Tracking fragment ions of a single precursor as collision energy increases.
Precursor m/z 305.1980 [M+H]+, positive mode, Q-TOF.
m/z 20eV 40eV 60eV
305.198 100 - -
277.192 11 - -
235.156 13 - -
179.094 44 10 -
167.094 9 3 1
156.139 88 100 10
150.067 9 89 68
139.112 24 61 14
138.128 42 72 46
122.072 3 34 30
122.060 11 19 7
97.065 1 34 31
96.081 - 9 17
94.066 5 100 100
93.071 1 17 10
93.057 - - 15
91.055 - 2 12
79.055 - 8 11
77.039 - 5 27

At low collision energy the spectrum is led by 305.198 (C16H25N4O2+); at high energy, 94.066 (C6H8N+) takes over.
1. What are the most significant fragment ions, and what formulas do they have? 235.156 C12H19N4O+, 179.094 C8H11N4O+, 156.139 C9H18NO+, 150.067 C7H8N3O+, 139.112 C9H15O+, 138.128 C9H16N+, 122.072 C6H8N3+, 122.060 C7H8NO+
2. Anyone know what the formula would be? C16H24N4O2
3. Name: 4-[3,3-dimethyl-2-(oxolan-2-yl)azetidine-1-carbonyl]-4,5,6,7-tetrahydro-1H-1,2,3-benzotriazole
4. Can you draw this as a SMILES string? CC1(C)CN(C(=O)C2CCCc3[nH]nnc32)C1C1CCCO1
